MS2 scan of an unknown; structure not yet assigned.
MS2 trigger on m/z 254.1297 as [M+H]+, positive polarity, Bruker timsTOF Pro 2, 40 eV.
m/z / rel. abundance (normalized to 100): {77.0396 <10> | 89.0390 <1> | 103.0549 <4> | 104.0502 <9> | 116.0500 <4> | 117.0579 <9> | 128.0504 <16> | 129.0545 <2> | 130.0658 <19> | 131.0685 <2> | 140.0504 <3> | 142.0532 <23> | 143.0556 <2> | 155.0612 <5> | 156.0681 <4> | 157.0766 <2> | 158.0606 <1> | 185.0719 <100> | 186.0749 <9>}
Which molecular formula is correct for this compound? C15H15N3O. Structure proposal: C#CCN(C)C(=O)c1nn(-c2ccccc2)cc1C.
